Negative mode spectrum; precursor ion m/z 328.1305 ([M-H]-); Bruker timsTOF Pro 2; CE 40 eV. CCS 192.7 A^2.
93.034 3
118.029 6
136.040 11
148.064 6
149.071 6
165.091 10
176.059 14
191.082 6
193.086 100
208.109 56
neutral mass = 329.1376
candidate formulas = C17H19N3O4 (+0.7 ppm), C11H25Cl2N5O2 (-2.3 ppm), C12H20ClN7O2 (+3.3 ppm), C11H20N7O3P (+3.8 ppm), C16H22F2NO2P (+6.5 ppm); 48 CHNOPSFCl formulas within 10 ppm
formula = C17H19N3O4
smiles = COc1cnc(C2(NC(=O)c3ccccc3O)CCCC2)[nH]c1=O
